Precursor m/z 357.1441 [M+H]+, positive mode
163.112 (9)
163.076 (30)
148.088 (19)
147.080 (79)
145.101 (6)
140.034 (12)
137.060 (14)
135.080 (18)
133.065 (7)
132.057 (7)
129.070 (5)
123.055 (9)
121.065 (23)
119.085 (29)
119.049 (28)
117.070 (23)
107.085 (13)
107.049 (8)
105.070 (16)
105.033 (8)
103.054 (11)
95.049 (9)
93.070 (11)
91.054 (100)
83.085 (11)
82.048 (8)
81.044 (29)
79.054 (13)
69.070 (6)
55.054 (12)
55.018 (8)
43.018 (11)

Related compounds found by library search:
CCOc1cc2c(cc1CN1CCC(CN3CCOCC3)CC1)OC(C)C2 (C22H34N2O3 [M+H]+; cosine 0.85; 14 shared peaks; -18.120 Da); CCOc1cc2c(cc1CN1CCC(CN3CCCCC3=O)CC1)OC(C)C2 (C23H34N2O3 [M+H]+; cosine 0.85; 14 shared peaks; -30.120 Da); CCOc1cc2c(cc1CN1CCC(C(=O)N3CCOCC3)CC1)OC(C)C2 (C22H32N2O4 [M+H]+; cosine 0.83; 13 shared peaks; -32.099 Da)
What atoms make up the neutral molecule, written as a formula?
C19H20N2O5
Annotated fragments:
163.076 C10H11O2+; 147.080 C10H11O+; 119.085 C9H11+; 119.049 C8H7O+; 91.054 C7H7+
Which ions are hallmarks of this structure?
91.054 = benzyl/tropylium
Best-matching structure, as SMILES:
CCOc1cc2c(cc1CNC(=O)c1cccc(C(=O)O)n1)OC(C)C2
MS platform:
Orbitrap ID-X
Which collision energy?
NCE 60
